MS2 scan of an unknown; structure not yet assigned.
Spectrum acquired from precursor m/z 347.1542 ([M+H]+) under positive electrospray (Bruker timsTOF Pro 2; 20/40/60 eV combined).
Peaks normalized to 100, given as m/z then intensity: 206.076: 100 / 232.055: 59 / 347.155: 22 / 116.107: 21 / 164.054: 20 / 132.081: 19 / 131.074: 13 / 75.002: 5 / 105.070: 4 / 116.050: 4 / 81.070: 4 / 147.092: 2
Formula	C17H22N4O2S
Smiles	Cc1cc(C)cc(-c2nnc(NC(=O)NCC3CCC(O)C3)s2)c1
